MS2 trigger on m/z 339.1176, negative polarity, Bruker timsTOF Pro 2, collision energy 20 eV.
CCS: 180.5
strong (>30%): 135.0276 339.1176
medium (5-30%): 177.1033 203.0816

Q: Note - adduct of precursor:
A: [M-H]-
Q: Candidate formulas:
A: C19H17F5 (-0.5 ppm), C19H20N2O2S (+1.0 ppm), C13H26Cl2N4S (-1.9 ppm), C12H21FN2O8 (-9.8 ppm); 70 CHNOPSFCl formulas within 10 ppm
Q: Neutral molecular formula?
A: C19H20N2O2S
Q: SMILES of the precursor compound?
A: Cc1cccc(C(=O)NCCNC(=O)C2CSc3ccccc32)c1
